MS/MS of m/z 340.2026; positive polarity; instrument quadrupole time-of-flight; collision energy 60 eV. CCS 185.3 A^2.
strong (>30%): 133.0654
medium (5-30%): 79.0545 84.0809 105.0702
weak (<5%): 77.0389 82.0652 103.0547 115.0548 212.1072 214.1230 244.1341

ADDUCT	[M+H]+
FORMULA	C20H25N3O2
SMILES	Cc1cc(C)n(CC2CCCN2C(=O)Cc2ccc3c(c2)CCO3)n1
NAME	2-(2,3-dihydro-1-benzofuran-5-yl)-1-{2-[(3,5-dimethyl-1H-pyrazol-1-yl)methyl]pyrrolidin-1-yl}ethan-1-one
